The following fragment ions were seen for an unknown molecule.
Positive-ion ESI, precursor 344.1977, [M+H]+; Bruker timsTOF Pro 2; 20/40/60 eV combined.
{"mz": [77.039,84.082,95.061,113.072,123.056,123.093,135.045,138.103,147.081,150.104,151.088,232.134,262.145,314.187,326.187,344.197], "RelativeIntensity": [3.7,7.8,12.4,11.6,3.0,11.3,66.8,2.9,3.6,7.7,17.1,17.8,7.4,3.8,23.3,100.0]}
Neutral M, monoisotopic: 343.1896
What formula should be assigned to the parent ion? C19H26N3O3+
What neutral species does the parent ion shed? H2O (water) to 326.187
Which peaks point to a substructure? 135.045 = methylenedioxybenzyl or methoxybenzoyl, 77.039 = phenyl
Formula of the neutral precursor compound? C19H25N3O3
Canonical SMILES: CC(CCc1ccc2c(c1)OCO2)NC1CCOC1c1nccn1C
Which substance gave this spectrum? (2S,3S)-N-[4-(1,3-dioxaindan-5-yl)butan-2-yl]-2-(1-methyl-1H-imidazol-2-yl)oxolan-3-amine
